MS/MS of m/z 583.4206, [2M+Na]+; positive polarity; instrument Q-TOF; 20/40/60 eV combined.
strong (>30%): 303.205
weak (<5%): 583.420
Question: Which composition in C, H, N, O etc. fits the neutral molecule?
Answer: C16H28N2O2
Question: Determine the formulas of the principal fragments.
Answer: 303.205 C16H28N2NaO2+
